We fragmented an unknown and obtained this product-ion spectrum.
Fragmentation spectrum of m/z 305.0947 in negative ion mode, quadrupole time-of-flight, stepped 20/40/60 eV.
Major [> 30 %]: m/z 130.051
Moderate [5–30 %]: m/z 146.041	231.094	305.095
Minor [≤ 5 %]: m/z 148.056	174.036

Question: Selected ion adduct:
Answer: [M-H]-
Question: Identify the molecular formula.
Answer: C15H15FN2O4
Question: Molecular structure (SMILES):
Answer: O=C(Cc1c[nH]c2cc(F)ccc12)NC1(C(=O)O)CCOC1
